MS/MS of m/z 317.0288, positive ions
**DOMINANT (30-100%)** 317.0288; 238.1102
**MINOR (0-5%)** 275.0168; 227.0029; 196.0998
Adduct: [M+H]+
Formula: C15H13BrN2O
Fragments: 238.1102 C15H14N2O+, 196.0998 C13H12N2+
Neutral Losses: Br (a bromine radical) to 238.1102
Name: N-(6-bromo-9-methyl-9H-carbazol-3-yl)acetamide
Smiles: c1c(Br)ccc2c1c1cc(NC(C)=O)ccc1n2C
Instrument: Orbitrap ID-X
Collision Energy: NCE 20%
